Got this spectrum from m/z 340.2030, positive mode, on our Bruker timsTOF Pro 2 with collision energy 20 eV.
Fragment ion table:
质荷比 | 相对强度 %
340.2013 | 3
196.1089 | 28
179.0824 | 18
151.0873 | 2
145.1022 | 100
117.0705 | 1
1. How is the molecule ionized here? [M+H]+
2. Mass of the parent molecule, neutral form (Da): 339.1947
3. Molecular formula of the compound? C20H25N3O2
4. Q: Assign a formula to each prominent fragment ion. 196.1089 C9H14N3O2+, 179.0824 C9H11N2O2+, 145.1022 C11H13+
5. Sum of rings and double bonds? 10
6. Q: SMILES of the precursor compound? O=C(CCCc1nc(C2CC2)no1)NC1CCCCc2ccccc21
